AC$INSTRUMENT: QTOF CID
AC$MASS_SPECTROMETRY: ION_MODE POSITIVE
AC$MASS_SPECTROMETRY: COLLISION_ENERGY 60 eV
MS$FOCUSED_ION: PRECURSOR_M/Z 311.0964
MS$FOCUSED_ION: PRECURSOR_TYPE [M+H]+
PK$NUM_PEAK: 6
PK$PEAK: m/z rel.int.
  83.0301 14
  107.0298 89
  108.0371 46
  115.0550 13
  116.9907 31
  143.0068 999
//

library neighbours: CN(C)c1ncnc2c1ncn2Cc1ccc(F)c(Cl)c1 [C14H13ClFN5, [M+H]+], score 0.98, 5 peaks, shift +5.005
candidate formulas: C15H16ClFN2O2 (+2.2 ppm), C15H18O5S (+5.3 ppm), C18H12F2N2O (-8.5 ppm); 56 CHNOPSFCl formulas within 10 ppm
formula: C15H16ClFN2O2
precursor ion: C15H17ClFN2O2+
smiles: Clc1cccc(C(C)(C)C(=O)Nc2c(C)noc2C)c1F
